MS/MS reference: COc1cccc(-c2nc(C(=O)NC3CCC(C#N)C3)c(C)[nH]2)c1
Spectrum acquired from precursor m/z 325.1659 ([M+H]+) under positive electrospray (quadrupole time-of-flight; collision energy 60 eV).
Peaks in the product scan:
Mz=160.0766, rel=999; Mz=134.0609, rel=396; Mz=174.0555, rel=385; Mz=215.0820, rel=344, annotation=C12H11N2O2+; Mz=172.0639, rel=313, annotation=C10H8N2O+; Mz=200.0588, rel=276, annotation=C11H8N2O2+;
Mz=144.0688, rel=270, annotation=C9H8N2+; Mz=146.0610, rel=234; Mz=133.0656, rel=202; Mz=117.0584, rel=172; Mz=119.0498, rel=156; Mz=77.0387, rel=117, annotation=C6H5+;
Mz=145.0531, rel=84; Mz=143.0611, rel=80, annotation=C9H7N2+; Mz=107.0500, rel=76, annotation=C7H7O+; Mz=171.0793, rel=58; Mz=187.0867, rel=51, annotation=C11H11N2O+; Mz=118.0425, rel=50, annotation=C6H4N3+;
Mz=105.0710, rel=36; Mz=103.0547, rel=36
